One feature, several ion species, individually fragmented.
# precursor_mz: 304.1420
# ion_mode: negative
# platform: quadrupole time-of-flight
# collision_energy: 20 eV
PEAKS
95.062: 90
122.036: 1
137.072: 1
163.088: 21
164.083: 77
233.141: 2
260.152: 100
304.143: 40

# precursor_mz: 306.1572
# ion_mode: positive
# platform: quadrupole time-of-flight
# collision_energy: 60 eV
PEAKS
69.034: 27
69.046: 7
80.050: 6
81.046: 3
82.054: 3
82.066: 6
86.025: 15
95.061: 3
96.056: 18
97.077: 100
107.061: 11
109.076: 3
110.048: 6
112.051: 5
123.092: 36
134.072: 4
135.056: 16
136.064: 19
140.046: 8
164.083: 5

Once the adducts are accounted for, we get 305.1493 from 304.1420 as [M-H]-; 305.1499 from 306.1572 as [M+H]+.
{"formula": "C14H19N5O3", "fragments": "from the [M+H]+ precursor, 135.056 C7H7N2O+, 123.092 C7H11N2+, 97.077 C5H9N2+, 96.056 C4H6N3+, 69.034 C4H5O+", "smiles": "Cc1cc(C)n(C(C)CC(=O)Nc2cnn(CC(=O)O)c2)n1"}
